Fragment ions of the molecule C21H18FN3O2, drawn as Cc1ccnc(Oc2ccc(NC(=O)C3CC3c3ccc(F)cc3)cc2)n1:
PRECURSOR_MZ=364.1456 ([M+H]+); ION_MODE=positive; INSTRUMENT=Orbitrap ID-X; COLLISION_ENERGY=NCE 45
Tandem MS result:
#Ion m/z,norm. int.,assignment
111.055,14,C5H7N2O+
115.054,11,C9H7+
135.060,81,C9H8F+
159.092,39,C10H11N2+
163.055,100,C10H8FO+
173.051,33,
200.082,12,C11H10N3O+
202.097,51,C11H12N3O+
